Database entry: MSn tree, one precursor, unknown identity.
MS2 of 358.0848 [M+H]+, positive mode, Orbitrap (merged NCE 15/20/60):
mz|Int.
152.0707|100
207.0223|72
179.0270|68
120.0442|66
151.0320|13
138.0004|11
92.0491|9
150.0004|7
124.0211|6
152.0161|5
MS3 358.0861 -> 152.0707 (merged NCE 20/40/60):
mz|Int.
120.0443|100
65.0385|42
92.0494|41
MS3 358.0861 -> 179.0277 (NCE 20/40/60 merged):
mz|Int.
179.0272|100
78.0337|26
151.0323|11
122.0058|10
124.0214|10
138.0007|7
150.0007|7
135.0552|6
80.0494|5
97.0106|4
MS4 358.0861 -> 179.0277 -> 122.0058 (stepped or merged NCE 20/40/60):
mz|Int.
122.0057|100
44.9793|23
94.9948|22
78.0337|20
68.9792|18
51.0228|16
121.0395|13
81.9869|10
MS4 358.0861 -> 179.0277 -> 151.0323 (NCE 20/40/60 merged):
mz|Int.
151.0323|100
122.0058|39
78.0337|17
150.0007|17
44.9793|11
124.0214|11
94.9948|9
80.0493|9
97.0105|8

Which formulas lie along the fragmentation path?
C17H16N3O4S+ -(C9H6N2O2S)-> C8H10NO2+
C17H16N3O4S+ -(C9H9NO3)-> C8H7N2OS+ -(C2H3NO)-> C6H4NS+
C17H16N3O4S+ -(C9H9NO3)-> C8H7N2OS+ -(CO)-> C7H7N2S+
Q: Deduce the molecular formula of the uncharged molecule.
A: C17H15N3O4S
Q: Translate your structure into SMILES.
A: c1ccc(NC(=O)CSc2[nH]c(=O)cc(C)c2C#N)c(C(=O)OC)c1
